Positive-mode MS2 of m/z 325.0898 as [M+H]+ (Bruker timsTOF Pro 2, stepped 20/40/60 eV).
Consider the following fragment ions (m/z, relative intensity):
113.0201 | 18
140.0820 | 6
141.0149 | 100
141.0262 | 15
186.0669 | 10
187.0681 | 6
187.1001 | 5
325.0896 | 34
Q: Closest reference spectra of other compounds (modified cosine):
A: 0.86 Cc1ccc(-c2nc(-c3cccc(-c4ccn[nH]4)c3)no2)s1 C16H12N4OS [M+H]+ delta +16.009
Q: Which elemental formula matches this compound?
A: C17H10F2N4O
Q: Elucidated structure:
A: N#Cc1ccc(-n2nccc2NC(=O)c2ccc(F)cc2F)cc1
